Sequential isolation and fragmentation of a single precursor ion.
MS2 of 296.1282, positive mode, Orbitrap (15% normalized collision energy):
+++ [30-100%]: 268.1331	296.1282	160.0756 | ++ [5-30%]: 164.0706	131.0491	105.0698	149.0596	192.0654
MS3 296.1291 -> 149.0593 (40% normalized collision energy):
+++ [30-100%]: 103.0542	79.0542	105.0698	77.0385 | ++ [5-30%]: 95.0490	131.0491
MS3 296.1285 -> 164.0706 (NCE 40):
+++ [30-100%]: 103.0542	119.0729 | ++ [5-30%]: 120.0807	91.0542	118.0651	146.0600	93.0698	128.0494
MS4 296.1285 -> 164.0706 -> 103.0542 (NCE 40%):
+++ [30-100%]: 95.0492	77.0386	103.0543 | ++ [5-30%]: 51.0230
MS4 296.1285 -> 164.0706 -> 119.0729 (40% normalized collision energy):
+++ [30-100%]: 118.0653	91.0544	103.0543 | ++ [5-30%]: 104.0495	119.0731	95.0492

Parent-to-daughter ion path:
C18H18NO3+ -(C9H9NO)-> C9H9O2+
C18H18NO3+ -(C9H8O)-> C9H10NO2+ -(CH3NO2)-> C8H7+
C18H18NO3+ -(C9H8O)-> C9H10NO2+ -(CHO2)-> C8H9N+
Adduct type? [M+H]+. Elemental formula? C18H17NO3. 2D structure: O=C(O)c1ccc(CCNC(=O)C2Cc3ccccc32)cc1.
